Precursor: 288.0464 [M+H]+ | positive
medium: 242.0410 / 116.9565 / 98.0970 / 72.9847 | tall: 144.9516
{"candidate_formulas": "C6H9F3N5O3P (-1.3 ppm), C10H13N3O3S2 (-2.5 ppm), C12H14ClNO3S (+2.9 ppm); 48 CHNOPSFCl formulas within 10 ppm", "formula": "C12H14ClNO3S", "precursor_ion": "C12H15ClNO3S+", "fragments": "242.0410 C11H13ClNOS+; 144.9516 C5H2ClOS+; 116.9565 C4H2ClS+; 98.0970 C6H12N+", "smiles": "CC1CCCN(C(=O)c2ccc(Cl)s2)C1C(=O)O", "name": "1-(5-chlorothiophene-2-carbonyl)-3-methylpiperidine-2-carboxylic acid", "instrument": "Bruker timsTOF Pro 2", "collision_energy": "20/40/60 eV combined", "ccs": "158.0"}
